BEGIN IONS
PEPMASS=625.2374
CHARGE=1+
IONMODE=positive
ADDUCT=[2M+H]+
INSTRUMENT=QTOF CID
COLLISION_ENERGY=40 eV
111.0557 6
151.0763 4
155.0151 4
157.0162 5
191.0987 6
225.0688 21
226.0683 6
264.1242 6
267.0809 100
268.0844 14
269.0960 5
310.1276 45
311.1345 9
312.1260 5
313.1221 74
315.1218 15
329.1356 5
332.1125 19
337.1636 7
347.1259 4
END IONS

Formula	C14H20N2O4S
Groups	lactam; sulfonamide; benzene ring
Smiles	CCOCc1cccc(S(=O)(=O)NC2CC(=O)N(C)C2)c1
Name	3-(ethoxymethyl)-N-(1-methyl-5-oxopyrrolidin-3-yl)benzene-1-sulfonamide
